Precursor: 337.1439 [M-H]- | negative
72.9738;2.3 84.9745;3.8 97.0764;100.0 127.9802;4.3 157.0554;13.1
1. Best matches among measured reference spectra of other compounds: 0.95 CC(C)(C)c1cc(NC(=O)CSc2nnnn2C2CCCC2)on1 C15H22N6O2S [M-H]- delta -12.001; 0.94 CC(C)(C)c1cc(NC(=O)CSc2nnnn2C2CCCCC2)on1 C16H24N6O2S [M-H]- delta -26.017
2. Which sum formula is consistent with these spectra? C14H22N6O2S
3. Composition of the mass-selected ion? C14H21N6O2S-
4. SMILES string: N(C(=O)CSc1nnnn1CC(C)C)c1cc(C(C)(C)C)no1
5. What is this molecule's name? N-(3-tert-butyl-1,2-oxazol-5-yl)-2-{[1-(2-methylpropyl)-1H-1,2,3,4-tetrazol-5-yl]sulfanyl}acetamide
6. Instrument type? Bruker timsTOF Pro 2
7. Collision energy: 40 eV
8. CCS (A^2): 193.0
